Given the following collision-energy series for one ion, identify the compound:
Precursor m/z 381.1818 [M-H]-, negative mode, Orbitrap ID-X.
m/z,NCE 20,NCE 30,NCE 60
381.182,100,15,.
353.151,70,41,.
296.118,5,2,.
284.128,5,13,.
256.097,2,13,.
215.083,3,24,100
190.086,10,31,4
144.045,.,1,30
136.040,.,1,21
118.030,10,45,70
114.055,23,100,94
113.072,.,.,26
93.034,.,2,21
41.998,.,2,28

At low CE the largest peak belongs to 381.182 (C22H25N2O4-); by high CE, 215.083 (C12H11N2O2-) is largest.
What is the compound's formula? C22H26N2O4
Molecular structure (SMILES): CCOc1ccccc1C(=O)N1CCCC1C(=O)NCCc1ccc(O)cc1
